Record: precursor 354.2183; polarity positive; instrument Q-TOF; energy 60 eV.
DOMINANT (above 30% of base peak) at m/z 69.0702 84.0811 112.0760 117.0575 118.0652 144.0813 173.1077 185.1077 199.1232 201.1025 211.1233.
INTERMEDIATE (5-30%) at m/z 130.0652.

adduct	[M+H]+
formula	C21H27N3O2
groups	amide; benzene ring; piperidine; pyrazole
smiles	Cc1nn(-c2ccccc2)c(C)c1C1OCCC1C(=O)N1CCCCC1
